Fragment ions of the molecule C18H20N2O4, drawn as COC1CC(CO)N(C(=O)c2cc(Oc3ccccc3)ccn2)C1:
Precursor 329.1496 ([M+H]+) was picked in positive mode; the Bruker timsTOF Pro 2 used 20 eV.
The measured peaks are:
strong (>30%): 114.092 311.140
medium (5-30%): 329.150 216.066 82.065
CCS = 179.9
